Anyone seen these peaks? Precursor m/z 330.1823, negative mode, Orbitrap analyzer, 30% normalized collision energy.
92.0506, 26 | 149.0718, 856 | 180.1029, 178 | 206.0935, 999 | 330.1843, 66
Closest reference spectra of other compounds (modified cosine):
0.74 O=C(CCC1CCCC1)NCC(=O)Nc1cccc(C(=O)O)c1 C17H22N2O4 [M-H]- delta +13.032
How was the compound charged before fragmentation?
[M-H]-
Candidate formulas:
C18H25N3O3 (0.0 ppm), C9H27FN7O3P (-0.4 ppm), C16H27F2N3S (+0.6 ppm), C10H27ClFN7O2 (-0.9 ppm), C13H25F4N3O2 (+3.9 ppm); 13 CHNOPSFCl formulas within 5 ppm
What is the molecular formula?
C18H25N3O3
Which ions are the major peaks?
206.0935 C10H12N3O2-; 180.1029 C10H14NO2-; 149.0718 C8H9N2O-
Rings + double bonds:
8
Assigned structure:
CNC(=O)c1ccc(NC(=O)CNC(=O)CCC2CCCC2)cc1
